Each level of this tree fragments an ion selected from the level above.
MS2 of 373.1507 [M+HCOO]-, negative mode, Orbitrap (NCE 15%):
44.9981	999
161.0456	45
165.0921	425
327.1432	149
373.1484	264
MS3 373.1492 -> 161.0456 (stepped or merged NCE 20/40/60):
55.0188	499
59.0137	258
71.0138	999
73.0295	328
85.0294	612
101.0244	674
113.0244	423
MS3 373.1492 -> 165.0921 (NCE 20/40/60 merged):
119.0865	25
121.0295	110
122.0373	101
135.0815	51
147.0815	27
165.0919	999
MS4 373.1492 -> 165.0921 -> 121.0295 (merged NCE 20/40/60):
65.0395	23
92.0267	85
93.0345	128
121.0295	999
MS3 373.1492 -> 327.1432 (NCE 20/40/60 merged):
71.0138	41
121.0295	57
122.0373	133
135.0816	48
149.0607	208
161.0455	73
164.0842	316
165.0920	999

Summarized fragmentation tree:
C17H25O9- -(C11H16O4)-> C6H9O5-
C17H25O9- -(C7H12O7)-> C10H13O2- -(C3H8)-> C7H5O2-
C17H25O9- -(CH2O2)-> C16H23O7-
Anyone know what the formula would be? C16H24O7. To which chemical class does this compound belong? Prenol lipids / Terpene glycosides. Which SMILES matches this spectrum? CC(C)c1ccc(CO)cc1OC1OC(CO)C(O)C(O)C1O.
